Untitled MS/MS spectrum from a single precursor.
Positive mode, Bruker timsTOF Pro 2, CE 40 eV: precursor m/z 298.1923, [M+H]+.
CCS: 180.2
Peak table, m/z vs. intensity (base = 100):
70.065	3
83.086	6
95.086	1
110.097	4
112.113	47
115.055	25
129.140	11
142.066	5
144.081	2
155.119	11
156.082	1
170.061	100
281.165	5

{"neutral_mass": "297.1841", "precursor_ion": "C18H24N3O+", "fragments": "170.061 C11H8NO+; 155.119 C8H15N2O+; 129.140 C7H17N2+; 112.113 C7H14N+; 83.086 C6H11+", "formula": "C18H23N3O", "rdbe": "9", "groups": "amide; primary amine; benzene ring; piperidine", "smiles": "CC1CCN(C(=O)c2ccc(-c3ccccc3)[nH]2)C(CN)C1"}
